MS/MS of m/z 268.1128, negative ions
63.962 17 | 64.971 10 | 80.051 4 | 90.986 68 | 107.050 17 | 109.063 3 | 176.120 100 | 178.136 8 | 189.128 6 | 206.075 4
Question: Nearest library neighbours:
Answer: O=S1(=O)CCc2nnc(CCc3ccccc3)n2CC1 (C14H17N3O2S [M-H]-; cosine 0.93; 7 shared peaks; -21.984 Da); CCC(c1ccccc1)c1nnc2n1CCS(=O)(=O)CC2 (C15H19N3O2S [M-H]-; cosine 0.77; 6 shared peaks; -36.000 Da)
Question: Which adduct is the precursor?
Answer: [M-H]-
Question: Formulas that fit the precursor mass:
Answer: C10H13F2N7 (+0.1 ppm), C12H19N3O2S (+1.0 ppm), C7H14F3N7O (-4.1 ppm); 20 CHNOPSFCl formulas within 10 ppm
Question: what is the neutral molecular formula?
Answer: C12H19N3O2S
Question: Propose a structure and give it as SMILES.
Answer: O=S1(=O)CCc2nnc(CC3CCCC3)n2CC1
Question: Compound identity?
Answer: 3-(cyclopentylmethyl)-5H,6H,8H,9H-7lambda6-[1,2,4]triazolo[4,3-d][1,4]thiazepine-7,7-dione
Question: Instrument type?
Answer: Bruker timsTOF Pro 2
Question: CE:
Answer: 40 eV
Question: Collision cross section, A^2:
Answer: 163.1
